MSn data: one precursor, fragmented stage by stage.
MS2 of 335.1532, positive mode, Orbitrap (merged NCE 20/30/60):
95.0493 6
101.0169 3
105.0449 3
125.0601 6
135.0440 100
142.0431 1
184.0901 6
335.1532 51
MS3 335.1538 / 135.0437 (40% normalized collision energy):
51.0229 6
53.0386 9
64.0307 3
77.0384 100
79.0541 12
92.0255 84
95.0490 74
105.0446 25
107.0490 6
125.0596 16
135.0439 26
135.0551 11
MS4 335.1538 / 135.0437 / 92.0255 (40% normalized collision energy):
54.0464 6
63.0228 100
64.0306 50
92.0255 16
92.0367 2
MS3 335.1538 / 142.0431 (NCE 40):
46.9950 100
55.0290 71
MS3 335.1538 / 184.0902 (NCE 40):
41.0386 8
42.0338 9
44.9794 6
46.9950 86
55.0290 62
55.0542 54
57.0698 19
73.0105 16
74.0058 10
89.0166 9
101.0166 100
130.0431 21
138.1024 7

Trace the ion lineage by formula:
C16H23N4O2S+, minus C8H16N4S gives C8H7O2+, minus C2H3O gives C6H4O+
C16H23N4O2S+, minus C11H15NO2 gives C5H8N3S+
C16H23N4O2S+, minus C8H9NO2 gives C8H14N3S+
Adduct	[M+H]+
Formula	C16H22N4O2S
Smiles	CCCCn1c(CNC(=O)c2ccc(OC)cc2)nnc1SC
